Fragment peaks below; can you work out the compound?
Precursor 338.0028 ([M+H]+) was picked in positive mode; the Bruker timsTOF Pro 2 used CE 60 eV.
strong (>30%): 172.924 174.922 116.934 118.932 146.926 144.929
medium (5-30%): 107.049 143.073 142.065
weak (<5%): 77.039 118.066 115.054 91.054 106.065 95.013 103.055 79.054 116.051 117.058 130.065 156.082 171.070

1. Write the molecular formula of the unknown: C14H12BrNO4
2. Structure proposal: O=C(O)CCc1ccc(NC(=O)c2coc(Br)c2)cc1
